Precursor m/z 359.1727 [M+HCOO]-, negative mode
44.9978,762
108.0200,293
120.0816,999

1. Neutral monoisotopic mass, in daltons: 314.1743
2. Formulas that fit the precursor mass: C17H22N4O2 (+0.7 ppm), C13H27FO7 (+1.3 ppm), C10H22N10S (-1.5 ppm), C11H28Cl2N6 (-2.4 ppm); 15 CHNOPSFCl formulas within 5 ppm
3. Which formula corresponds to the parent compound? C17H22N4O2
4. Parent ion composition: C18H23N4O4-
5. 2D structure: Cc1ccc(NC(=O)Nc2cnn(C3CCOCC3)c2)cc1C
6. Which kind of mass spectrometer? Orbitrap ID-X
7. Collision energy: NCE 60
